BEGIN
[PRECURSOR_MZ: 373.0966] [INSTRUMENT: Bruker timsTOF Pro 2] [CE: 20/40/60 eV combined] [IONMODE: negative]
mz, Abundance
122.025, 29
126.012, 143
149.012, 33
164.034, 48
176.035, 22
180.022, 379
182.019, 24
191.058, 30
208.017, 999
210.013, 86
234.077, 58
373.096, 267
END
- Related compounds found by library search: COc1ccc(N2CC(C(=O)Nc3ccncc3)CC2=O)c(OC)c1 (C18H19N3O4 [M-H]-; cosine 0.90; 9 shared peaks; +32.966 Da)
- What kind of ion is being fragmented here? [M-H]-
- Formulas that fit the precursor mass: C19H19ClN2O4 (+1.4 ppm), C9H19F5N4O4S (-2.2 ppm), C10H23N4O7PS (+3.7 ppm), C12H13F3N8O3 (-6.4 ppm), C15H23N2O5PS (-7.1 ppm); 141 CHNOPSFCl formulas within 10 ppm
- Anyone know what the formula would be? C19H19ClN2O4
- What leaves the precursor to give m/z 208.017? C9H11NO2
- Compound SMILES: COc1ccc(N2CC(C(=O)Nc3ccc(Cl)cc3)CC2=O)c(OC)c1
- Which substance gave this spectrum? N-(4-chlorophenyl)-1-(2,4-dimethoxyphenyl)-5-oxopyrrolidine-3-carboxamide
